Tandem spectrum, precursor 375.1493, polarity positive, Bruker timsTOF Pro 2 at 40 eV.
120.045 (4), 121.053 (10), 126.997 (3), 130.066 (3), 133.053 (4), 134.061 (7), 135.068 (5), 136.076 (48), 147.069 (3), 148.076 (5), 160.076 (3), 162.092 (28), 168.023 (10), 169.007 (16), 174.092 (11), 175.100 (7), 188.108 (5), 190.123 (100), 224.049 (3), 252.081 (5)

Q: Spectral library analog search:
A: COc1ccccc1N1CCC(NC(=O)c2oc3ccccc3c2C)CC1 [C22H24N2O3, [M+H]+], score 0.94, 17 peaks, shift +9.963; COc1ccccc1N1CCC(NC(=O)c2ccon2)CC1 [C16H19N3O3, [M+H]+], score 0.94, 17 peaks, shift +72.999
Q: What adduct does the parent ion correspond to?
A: [M+H]+
Q: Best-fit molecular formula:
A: C18H22N4O3S
Q: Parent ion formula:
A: C18H23N4O3S+
Q: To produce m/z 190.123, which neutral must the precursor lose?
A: C6H7N3O2S
Q: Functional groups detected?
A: amide; methoxy; aniline nitrogen; benzene ring; piperidine; thiazole
Q: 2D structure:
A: COc1ccccc1N1CCC(NC(=O)c2csc(NC(C)=O)n2)CC1
